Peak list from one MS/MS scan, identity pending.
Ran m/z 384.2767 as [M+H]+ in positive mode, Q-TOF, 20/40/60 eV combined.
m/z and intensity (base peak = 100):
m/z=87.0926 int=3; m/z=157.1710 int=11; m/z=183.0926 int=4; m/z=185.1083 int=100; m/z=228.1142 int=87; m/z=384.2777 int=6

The [M+H]+ assignment implies a neutral mass of 384.2767 - 1.0073 = 383.2694 Da.
20 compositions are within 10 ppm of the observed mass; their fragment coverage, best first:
C22H33N5O +2.4 ppm, 99%
C14H35ClFN9 +1.6 ppm, 48%
C17H33F4N5 +5.8 ppm, 5%
Of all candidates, C22H33N5O explains the product ions best (+2.4 ppm, RDBE 9).
Working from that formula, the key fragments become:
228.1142 C13H14N3O+, loss of C9H20N2
185.1083 C12H13N2+, loss of C10H21N3O
183.0926 C12H11N2+, loss of C10H23N3O
157.1710 C9H21N2+, loss of C13H13N3O
Cleaved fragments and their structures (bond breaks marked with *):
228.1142 *C(=O)NC(Cc1nccn1C)c1ccccc1
185.1083 *C(Cc1nccn1C)c1ccccc1
183.0926 *C(Cc1nccn1C)c1ccccc1
157.1710 *N1CCN(C(C)(C)CC)CC1
Confirmed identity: N-[2-(1-methyl-1H-imidazol-2-yl)-1-phenylethyl]-4-(2-methylbutan-2-yl)piperazine-1-carboxamide, C22H33N5O, c1(C(Cc2nccn2C)NC(=O)N2CCN(C(C)(C)CC)CC2)ccccc1
